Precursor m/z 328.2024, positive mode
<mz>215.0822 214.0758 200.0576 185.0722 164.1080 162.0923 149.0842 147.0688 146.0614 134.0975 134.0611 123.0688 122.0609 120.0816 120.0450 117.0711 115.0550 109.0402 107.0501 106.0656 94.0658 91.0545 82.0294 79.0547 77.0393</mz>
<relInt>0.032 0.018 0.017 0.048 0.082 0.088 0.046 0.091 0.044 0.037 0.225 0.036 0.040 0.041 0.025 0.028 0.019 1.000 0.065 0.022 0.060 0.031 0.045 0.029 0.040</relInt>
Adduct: [M+H]+
Neutral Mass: 327.1947
Formula: C19H25N3O2
Fragments: 164.1080 C10H14NO+; 162.0923 C10H12NO+; 147.0688 C9H9NO+; 134.0611 C8H8NO+; 109.0402 C5H5N2O+
Name: 4-(1-tert-butyl-3-methyl-1H-pyrazole-4-carbonyl)-2,7-dimethyl-3,4-dihydro-2H-1,4-benzoxazine
Smiles: Cc1ccc2c(c1)OC(C)CN2C(=O)c1cn(C(C)(C)C)nc1C
Instrument: Bruker timsTOF Pro 2
Collision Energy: 60 eV
Ccs: 181.9
